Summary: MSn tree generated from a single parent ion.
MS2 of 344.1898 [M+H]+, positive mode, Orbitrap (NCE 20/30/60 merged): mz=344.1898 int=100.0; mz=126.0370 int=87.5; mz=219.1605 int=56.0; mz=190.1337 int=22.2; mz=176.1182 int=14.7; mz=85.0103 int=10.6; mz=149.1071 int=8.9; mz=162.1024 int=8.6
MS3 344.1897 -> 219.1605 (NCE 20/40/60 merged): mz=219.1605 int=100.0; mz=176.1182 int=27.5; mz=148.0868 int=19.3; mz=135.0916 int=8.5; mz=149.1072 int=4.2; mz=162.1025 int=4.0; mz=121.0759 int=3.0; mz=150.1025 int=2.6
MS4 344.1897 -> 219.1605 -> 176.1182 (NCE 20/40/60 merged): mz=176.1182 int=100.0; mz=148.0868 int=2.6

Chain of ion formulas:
C18H26N5S+ -(C6H7NS)-> C12H19N4+ -(C2H5N)-> C10H14N3+
Formula: C18H25N5S. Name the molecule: 4-{4-[(2,4-dimethyl-1,3-thiazol-5-yl)methyl]piperazin-1-yl}-5,6,7,8-tetrahydroquinazoline. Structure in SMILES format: N1(Cc2sc(C)nc2C)CCN(c2ncnc3c2CCCC3)CC1.
